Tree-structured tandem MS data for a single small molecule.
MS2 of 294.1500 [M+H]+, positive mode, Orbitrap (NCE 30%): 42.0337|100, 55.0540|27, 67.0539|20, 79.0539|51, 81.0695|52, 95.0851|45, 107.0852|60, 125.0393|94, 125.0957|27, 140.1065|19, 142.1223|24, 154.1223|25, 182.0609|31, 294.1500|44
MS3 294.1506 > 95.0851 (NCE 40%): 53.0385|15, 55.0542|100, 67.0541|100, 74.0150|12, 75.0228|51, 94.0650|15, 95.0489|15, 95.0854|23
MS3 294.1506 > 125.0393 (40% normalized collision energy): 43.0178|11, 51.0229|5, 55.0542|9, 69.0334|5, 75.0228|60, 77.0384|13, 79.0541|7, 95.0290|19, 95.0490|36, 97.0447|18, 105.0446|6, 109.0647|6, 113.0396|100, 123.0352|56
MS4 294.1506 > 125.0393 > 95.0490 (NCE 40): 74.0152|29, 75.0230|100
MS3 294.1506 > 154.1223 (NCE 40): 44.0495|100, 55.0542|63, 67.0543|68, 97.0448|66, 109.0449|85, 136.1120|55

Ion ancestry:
C16H21FNO3+ -(C9H10FNO3)-> C7H11+
C16H21FNO3+ -(C9H15NO2)-> C7H6FO+
C16H21FNO3+ -(C7H5FO2)-> C9H16NO+
formula: C16H20FNO3
smiles: O=C(COc1cccc(F)c1)N1CC(C2CCOCC2)C1
